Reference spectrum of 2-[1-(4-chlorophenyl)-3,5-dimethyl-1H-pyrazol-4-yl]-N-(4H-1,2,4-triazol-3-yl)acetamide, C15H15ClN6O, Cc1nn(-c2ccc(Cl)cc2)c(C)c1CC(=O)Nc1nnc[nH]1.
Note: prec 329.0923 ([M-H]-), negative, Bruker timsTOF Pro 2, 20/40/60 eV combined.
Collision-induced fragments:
>30%	329.0926; 83.0371; 109.0162; 245.0492
5-30%	176.0277
Ion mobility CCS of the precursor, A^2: 183.7
